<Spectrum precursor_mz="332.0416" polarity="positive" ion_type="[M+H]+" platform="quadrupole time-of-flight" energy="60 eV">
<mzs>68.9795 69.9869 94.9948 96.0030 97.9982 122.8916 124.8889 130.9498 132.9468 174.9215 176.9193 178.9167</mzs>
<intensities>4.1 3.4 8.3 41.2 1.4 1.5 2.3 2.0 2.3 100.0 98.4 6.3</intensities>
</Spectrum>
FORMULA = C12H18BrN3OS
SMILES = CCNC(=O)N1CCC(NCc2sccc2Br)C1
